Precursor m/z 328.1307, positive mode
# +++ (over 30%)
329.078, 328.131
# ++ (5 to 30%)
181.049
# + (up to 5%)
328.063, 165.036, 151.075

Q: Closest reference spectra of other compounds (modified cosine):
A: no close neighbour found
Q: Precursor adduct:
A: [M+Na]+
Q: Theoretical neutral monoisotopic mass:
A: 305.1416
Q: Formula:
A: C20H19NO2
Q: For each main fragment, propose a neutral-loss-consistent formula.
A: 181.049 C10H8NNaO+
Q: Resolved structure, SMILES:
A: Cc1ccc2cccc(OCC(=O)c3ccc(C)c(C)c3)c2n1
Q: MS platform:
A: Orbitrap ID-X
Q: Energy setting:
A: NCE 20
